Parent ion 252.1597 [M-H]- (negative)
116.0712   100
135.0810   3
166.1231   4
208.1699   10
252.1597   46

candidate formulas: C9H24ClN5O (+0.2 ppm), C7H20FN7O2 (+2.9 ppm), C14H23NO3 (-3.2 ppm); 5 CHNOPSFCl formulas within 5 ppm
formula: C14H23NO3
fragments: 208.1699 C13H22NO-, 166.1231 C10H16NO-, 135.0810 C9H11O-, 116.0712 C5H10NO2-
smiles: C1(CC(=O)N(C)C(CC)C(=O)O)CC2CCC1C2
instrument: Orbitrap ID-X
collision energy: stepped or merged NCE 20/30/60
